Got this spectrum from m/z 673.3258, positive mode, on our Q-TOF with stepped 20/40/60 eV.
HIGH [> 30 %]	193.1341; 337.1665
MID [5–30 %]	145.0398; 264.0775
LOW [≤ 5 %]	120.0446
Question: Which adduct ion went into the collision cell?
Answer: [2M+H]+
Question: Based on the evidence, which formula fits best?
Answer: C19H20N4O2
Question: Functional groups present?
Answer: amide, benzene ring, pyrazole
Question: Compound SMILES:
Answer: CCN(CC)C(=O)c1cccc(NC(=O)c2n[nH]c3ccccc23)c1
